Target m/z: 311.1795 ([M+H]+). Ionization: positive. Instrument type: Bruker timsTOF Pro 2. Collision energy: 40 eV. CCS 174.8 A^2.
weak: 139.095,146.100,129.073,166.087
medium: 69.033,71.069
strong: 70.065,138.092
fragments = 138.092 C8H12NO+, 70.065 C4H8N+, 69.033 C4H5O+
formula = C16H26N2O2S
smiles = CCSC1CCCC1NC(=O)C1CCCN1C(=O)C1CC1
